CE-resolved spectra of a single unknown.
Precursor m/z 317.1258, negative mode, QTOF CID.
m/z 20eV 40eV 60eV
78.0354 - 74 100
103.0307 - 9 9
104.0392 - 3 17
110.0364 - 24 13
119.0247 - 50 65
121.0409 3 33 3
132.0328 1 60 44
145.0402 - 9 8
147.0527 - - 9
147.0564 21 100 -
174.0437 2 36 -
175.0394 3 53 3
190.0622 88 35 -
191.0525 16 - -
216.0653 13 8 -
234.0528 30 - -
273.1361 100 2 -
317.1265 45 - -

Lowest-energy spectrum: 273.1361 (C14H17N4O2-) on top. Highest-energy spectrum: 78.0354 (C5H4N-) on top.
1. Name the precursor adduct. [M-H]-
2. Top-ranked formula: C15H18N4O4
3. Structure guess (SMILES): CC(NC(=O)c1ccnc(C(=O)O)c1)c1nc(C(C)(C)C)no1
4. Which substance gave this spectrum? 4-{[1-(3-tert-butyl-1,2,4-oxadiazol-5-yl)ethyl]carbamoyl}pyridine-2-carboxylic acid
